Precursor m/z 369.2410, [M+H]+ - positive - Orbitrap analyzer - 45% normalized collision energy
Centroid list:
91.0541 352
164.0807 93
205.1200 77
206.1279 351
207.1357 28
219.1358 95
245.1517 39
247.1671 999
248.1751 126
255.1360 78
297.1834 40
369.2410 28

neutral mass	368.2325
precursor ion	C20H29N6O+
diagnostic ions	91.0541 = benzyl/tropylium
formula	C20H28N6O
rdbe	10
smiles	CCC(CO)Nc1nc(N(C)Cc2ccccc2)c2ncn(C(C)C)c2n1
name	Aftin-4
